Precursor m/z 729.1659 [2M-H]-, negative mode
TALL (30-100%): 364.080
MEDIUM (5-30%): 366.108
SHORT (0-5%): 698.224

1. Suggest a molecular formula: C16H19N3O3S2
2. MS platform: Bruker timsTOF Pro 2
3. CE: 20 eV
4. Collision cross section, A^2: 255.7
